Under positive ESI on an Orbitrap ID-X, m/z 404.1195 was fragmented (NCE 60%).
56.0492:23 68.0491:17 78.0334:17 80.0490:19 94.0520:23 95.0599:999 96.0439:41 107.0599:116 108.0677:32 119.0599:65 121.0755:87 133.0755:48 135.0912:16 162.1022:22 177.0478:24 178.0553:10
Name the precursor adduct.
[M+H]+
Assigned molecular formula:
C18H21N5O2S2
2D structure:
CCn1nccc1-c1csc(S(=O)(=O)N2CCN(c3ccccn3)CC2)c1
Which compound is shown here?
1-{[4-(1-ETHYL-1H-PYRAZOL-5-YL)THIOPHEN-2-YL]SULFONYL}-4-(PYRIDIN-2-YL)PIPERAZINE
